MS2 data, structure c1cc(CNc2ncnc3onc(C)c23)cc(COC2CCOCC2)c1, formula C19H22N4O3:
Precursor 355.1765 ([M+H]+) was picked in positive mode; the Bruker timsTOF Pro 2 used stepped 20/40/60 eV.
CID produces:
#Ion m/z;Relative
77.0397;7
79.0553;6
103.0549;6
105.0705;22
253.1093;100
271.1198;5
355.1768;17
CCS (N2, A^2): 179.4
